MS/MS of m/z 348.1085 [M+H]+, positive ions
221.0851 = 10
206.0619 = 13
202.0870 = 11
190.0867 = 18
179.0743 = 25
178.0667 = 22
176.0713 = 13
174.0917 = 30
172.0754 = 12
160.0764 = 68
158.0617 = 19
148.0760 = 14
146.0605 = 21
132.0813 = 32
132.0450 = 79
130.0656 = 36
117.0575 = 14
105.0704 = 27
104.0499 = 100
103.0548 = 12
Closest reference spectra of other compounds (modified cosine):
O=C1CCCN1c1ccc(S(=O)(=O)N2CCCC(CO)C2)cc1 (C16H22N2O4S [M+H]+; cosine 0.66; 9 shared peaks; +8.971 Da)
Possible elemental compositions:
C10H15ClFN9O2 (-2.6 ppm), C15H19F2NO4S (+2.7 ppm), C15H22FNO3S2 (-3.7 ppm), C10H14FN7O6 (+6.5 ppm); 83 CHNOPSFCl formulas within 10 ppm
Empirical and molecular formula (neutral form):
C15H19F2NO4S
What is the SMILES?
CC(C)S(=O)(=O)CC(=O)N1CCCc2cccc(OC(F)F)c21
Instrument:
Bruker timsTOF Pro 2
CE:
60 eV
CCS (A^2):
169.4
